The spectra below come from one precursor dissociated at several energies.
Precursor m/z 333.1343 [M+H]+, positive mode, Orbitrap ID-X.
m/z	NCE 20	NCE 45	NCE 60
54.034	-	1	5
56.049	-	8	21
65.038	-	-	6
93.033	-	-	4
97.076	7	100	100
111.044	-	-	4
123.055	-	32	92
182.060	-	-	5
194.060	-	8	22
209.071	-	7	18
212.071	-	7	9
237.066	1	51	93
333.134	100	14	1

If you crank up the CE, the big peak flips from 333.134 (C19H17N4O2+) to 97.076 (C5H9N2+).
Assigned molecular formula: C19H16N4O2. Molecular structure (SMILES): Cc1cc(C(=O)Nc2cccc(-c3nc4ccccc4o3)c2)n(C)n1.
